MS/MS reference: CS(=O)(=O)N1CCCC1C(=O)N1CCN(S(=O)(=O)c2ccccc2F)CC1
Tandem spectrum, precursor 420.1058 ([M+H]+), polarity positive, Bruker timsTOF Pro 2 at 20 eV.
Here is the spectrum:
148.0434/100%,
150.0401/5%,
245.0755/3%,
351.0472/8%,
420.1064/79%
